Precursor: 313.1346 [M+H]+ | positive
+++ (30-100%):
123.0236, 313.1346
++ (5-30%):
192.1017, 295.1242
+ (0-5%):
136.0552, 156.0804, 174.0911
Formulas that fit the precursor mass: C18H17FN2O2 (-0.3 ppm), C12H23Cl2FN4 (-3.4 ppm), C14H26Cl2O3 (+4.6 ppm); 21 CHNOPSFCl formulas within 5 ppm. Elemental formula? C18H17FN2O2. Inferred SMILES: c1cccc(N2CC(CNC(=O)c3ccccc3F)CC2=O)c1. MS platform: Orbitrap ID-X. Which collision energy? 20% (normalized).
